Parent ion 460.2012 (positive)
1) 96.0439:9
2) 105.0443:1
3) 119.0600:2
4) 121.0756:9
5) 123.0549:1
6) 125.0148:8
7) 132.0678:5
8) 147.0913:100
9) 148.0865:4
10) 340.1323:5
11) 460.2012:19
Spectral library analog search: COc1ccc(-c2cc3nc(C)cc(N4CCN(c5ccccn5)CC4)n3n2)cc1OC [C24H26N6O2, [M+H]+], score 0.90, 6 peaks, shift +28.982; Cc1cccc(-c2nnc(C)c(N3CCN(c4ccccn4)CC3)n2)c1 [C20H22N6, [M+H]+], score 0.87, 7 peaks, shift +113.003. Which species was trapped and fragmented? [M+H]+. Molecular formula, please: C25H26ClN7. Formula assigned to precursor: C25H27ClN7+. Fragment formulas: 147.0913 C9H11N2+, 125.0148 C7H6Cl+, 121.0756 C7H9N2+. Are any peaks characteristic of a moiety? 125.0148 = chlorobenzyl. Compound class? Diazinanes / Piperazines. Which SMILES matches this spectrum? Clc1ccc(Cc2nc3nc4c(c(N5CCN(c6ccccn6)CC5)n3n2)CCCC4)cc1. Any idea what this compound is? 1-{2-[(4-CHLOROPHENYL)METHYL]-5H,6H,7H,8H-[1,2,4]TRIAZOLO[3,2-B]QUINAZOLIN-9-YL}-4-(PYRIDIN-2-YL)PIPERAZINE. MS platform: Orbitrap ID-X. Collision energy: merged NCE 20/45/60.
